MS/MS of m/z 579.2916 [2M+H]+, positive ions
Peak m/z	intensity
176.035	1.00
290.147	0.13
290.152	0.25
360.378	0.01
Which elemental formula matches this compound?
C15H19N3O3
Label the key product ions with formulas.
176.035 C9H6NO3+
What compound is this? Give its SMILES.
CC1CN(C(=O)c2cccc3c2OCC(=O)N3)CCC1N
MS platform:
Bruker timsTOF Pro 2
Which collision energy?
40 eV
Collision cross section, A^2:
286.3
